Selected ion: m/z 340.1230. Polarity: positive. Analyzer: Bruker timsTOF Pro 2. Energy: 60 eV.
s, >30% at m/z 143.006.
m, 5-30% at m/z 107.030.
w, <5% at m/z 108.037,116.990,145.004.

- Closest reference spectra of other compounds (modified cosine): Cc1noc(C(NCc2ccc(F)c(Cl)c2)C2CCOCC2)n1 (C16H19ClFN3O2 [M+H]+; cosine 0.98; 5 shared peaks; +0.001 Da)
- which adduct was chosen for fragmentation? [M+H]+
- Possible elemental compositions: C16H19ClFN3O2 (+2.2 ppm), C16H21NO5S (+5.0 ppm), C13H23ClFN3O2S (-7.8 ppm), C9H15F6N5O2 (+8.0 ppm); 64 CHNOPSFCl formulas within 10 ppm
- What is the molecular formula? C16H19ClFN3O2
- Any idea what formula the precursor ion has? C16H20ClFN3O2+
- Formula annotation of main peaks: 143.006 C7H5ClF+, 108.037 C7H5F+, 107.030 C7H4F+
- SMILES: Cc1noc(C(NCc2c(F)cccc2Cl)C2CCOCC2)n1
